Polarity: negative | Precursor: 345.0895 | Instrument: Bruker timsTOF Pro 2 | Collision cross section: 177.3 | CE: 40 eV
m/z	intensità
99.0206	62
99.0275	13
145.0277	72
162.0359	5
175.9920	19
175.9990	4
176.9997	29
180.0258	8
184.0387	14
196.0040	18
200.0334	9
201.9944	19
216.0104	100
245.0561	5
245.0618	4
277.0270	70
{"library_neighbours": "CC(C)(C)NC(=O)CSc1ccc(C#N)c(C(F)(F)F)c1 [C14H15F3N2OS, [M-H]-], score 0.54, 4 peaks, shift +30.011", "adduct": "[M-H]-", "candidate_formulas": "C15H17F3N2O2S (+1.4 ppm), C13H20ClN4O3P (+1.8 ppm), C11H17F3N2O7 (-5.8 ppm), C11H20ClFN2O7 (+7.1 ppm); 101 CHNOPSFCl formulas within 10 ppm", "formula": "C15H17F3N2O2S", "precursor_ion": "C15H16F3N2O2S-", "fragments": "277.0270 C10H8F3N2O2S-; 216.0104 C9H5F3NS-; 176.9997 C7H4F3S-; 145.0277 C7H4F3-; 99.0206 C3H3N2O2-", "groups": "amide, thioether, benzene ring, trifluoromethyl", "smiles": "NC(=O)CNC(=O)c1cc(C(F)(F)F)ccc1SC1CCCC1"}
